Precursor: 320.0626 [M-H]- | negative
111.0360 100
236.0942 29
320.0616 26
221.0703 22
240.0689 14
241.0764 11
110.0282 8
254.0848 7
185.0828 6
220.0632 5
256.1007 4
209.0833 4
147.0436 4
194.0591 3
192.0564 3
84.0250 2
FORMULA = C13H12FN5O2S
PRECURSOR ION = C13H11FN5O2S-
SMILES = Cc1nn(C)c2ncc(S(=O)(=O)Nc3ccc(F)cn3)cc12
NAME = N-(5-fluoropyridin-2-yl)-1,3-dimethyl-1H-pyrazolo[3,4-b]pyridine-5-sulfonamide
INSTRUMENT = Bruker timsTOF Pro 2
COLLISION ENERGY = 40 eV
CCS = 171.5
